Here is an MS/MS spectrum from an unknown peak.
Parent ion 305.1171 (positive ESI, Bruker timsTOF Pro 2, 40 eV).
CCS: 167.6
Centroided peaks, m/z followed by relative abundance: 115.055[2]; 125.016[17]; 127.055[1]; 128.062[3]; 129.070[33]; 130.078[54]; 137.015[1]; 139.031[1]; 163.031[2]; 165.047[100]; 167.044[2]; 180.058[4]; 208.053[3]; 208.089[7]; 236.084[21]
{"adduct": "[M+H]+", "formula": "C15H17ClN4O", "smiles": "O=C(CCn1ccnn1)N1CCC(c2cccc(Cl)c2)C1"}
